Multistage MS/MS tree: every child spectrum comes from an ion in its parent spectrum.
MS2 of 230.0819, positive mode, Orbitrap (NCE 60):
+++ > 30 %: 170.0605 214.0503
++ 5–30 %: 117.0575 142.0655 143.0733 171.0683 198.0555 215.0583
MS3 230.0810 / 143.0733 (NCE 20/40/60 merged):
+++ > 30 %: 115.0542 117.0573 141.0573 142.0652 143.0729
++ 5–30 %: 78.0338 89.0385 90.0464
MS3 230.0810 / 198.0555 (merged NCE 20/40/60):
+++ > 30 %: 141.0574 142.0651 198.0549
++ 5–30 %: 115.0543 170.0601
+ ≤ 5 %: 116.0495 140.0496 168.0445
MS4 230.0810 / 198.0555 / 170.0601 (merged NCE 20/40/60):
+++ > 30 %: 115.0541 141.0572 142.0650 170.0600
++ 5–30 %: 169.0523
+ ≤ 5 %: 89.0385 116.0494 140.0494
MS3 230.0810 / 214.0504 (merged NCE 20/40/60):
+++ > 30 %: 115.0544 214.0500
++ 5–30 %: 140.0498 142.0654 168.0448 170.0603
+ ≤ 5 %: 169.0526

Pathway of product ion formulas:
C13H12NO3+, minus C3H3O3 gives C10H9N+
C13H12NO3+, minus CH4O gives C12H8NO2+, minus CO gives C11H8NO+
C13H12NO3+, minus CH4 gives C12H8NO3+
1. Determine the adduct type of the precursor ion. [M+H]+
2. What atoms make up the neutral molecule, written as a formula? C13H11NO3
3. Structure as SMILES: COc1ccc(C(=O)O)cc1-c1ccccn1
